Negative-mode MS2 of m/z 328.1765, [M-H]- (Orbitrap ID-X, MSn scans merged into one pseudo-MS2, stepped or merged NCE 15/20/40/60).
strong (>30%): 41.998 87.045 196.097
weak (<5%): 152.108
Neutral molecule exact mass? 329.1838. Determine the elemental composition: C16H27NO6. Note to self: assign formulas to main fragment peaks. 196.097 C10H14NO3-, 87.045 C4H7O2-, 41.998 CNO-. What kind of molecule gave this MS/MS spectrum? Organic acids and derivatives > Carboxylic acids and derivatives > Amino acids, peptides, and analogues. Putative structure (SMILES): CC(OC(=O)NCC1(CC(=O)O)CCCCC1)OC(=O)C(C)C. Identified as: Gabapentin enacarbil.
